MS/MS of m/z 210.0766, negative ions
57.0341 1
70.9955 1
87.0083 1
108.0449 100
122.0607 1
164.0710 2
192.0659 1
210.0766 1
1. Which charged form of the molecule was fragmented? [M-H]-
2. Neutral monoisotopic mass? 211.0845
3. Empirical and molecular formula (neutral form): C10H13NO4
4. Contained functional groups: carboxylic acid; alcohol; pyridine
5. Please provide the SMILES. Cc1ccn(CC(C)(O)C(=O)O)c(=O)c1
6. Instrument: Orbitrap ID-X
7. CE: NCE 30%
